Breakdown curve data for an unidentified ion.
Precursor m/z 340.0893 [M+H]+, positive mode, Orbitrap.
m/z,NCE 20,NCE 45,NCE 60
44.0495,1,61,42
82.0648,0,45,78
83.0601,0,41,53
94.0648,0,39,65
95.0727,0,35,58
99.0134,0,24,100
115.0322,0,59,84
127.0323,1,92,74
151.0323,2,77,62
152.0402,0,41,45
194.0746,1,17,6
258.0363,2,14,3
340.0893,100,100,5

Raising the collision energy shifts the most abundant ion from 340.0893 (C13H18N5O2S2+) to 99.0134 (C4H5NS+).
1. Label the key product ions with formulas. 258.0363 C9H12N3O2S2+, 194.0746 C9H12N3S+, 152.0402 C7H8N2S+, 151.0323 C7H7N2S+, 127.0323 C5H7N2S+, 115.0322 C4H7N2S+, 99.0134 C4H5NS+, 95.0727 C6H9N+
2. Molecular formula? C13H17N5O2S2
3. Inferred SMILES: c1cn(C)c(S(=O)(=O)N2CC3CN(c4nccs4)CC3C2)n1
4. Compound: 2-{5-[(1-methyl-1H-imidazol-2-yl)sulfonyl]-octahydropyrrolo[3,4-c]pyrrol-2-yl}-1,3-thiazole
